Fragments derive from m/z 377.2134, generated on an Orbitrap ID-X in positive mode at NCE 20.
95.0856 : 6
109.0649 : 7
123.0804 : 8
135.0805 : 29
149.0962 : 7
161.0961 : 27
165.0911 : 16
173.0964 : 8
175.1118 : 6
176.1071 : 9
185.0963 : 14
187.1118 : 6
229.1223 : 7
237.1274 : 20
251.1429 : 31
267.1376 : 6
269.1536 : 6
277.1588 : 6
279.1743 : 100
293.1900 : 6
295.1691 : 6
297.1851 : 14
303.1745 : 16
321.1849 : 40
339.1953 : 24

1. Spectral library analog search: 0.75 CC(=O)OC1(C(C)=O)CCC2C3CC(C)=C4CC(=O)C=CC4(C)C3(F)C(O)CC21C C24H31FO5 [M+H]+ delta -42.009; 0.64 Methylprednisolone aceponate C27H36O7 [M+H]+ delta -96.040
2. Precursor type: [M+H]+
3. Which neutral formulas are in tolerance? C19H30F2O5 (0.0 ppm), C23H25FN4 (-0.5 ppm), C22H29FO4 (+3.0 ppm), C10H30ClFN10S (+3.5 ppm), C20H31F3OS (+3.6 ppm); 26 CHNOPSFCl formulas within 5 ppm
4. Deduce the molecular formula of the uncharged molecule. C22H29FO4
5. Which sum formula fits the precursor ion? C22H30FO4+
6. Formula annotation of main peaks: 321.1849 C22H25O2+, 279.1743 C20H23O+, 251.1429 C18H19O+, 161.0961 C11H13O+, 135.0805 C9H11O+
7. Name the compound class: Lipids and lipid-like molecules > Steroids and steroid derivatives > Pregnane steroids
8. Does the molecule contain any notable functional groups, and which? ketone, alcohol, steroid-type tetracycle
9. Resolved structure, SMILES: CC(=O)C1(O)CCC2C3CC(C)C4=CC(=O)C=CC4(C)C3(F)C(O)CC21C
10. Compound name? fluorometholone
